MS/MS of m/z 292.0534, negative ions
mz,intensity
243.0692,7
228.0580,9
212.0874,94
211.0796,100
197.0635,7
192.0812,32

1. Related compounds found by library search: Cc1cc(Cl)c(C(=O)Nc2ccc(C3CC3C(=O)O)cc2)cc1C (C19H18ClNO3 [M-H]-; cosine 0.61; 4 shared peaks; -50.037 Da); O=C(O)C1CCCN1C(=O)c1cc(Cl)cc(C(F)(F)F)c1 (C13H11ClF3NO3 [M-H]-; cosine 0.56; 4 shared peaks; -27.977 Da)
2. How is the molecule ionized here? [M-H]-
3. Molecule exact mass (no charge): 293.0619
4. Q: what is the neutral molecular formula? C15H13ClFNO2
5. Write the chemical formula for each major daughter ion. 243.0692 C14H10FNO2-; 228.0580 C14H11ClN-; 212.0874 C14H11FN-; 211.0796 C14H10FN-; 197.0635 C13H8FN-; 192.0812 C14H10N-
6. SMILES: c1cc(F)c(Nc2ccc(C)cc2CC(=O)O)c(Cl)c1
7. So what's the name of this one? Lumiracoxib
8. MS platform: Orbitrap ID-X
9. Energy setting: 60% (normalized)
